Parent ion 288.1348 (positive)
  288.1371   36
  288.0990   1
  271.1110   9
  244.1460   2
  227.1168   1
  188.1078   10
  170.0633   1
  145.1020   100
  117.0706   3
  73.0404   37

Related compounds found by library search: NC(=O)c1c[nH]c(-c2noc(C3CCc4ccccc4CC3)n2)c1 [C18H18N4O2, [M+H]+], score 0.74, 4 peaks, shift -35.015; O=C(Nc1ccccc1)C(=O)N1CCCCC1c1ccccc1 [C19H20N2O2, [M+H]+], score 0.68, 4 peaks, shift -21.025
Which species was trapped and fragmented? [M+H-NH3]+
What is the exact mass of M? 304.1535
Best-fit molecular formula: C15H20N4O3
Top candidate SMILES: C(N)(=O)C(NC(=O)NCC1CCCc2ccccc21)C(N)=O
Chemical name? 2-({[(1,2,3,4-tetrahydronaphthalen-1-yl)methyl]carbamoyl}amino)propanediamide
Which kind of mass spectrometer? Bruker timsTOF Pro 2
Which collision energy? 20 eV
CCS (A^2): 165.9
